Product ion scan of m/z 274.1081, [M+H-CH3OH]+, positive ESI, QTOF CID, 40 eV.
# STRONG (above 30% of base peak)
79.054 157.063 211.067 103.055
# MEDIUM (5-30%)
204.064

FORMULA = C16H19NO5
FRAGMENTS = 204.064 C11H10NO3+; 103.055 C8H7+; 79.054 C6H7+
SMILES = COCc1cc(NC(=O)C2CC3CCC2O3)cc(C(=O)O)c1
